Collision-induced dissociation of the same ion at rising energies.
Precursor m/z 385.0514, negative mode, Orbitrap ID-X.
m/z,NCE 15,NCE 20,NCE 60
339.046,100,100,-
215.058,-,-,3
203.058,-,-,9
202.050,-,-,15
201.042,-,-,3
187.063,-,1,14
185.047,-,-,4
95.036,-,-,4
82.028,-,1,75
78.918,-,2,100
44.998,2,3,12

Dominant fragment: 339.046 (C13H16BrN4O2-) at low energy, 78.918 (Br-) at high energy.
ADDUCT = [M+HCOO]-
FRAGMENTS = 339.046 C13H16BrN4O2-; 82.028 C2H2N4-; 78.918 Br-
FORMULA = C13H17BrN4O2
SMILES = CCOc1cc(CNc2ncn[nH]2)cc(Br)c1OCC
